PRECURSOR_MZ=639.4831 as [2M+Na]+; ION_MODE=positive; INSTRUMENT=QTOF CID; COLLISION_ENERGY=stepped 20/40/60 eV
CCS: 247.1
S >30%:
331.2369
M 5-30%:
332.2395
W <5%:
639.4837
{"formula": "C18H32N2O2"}
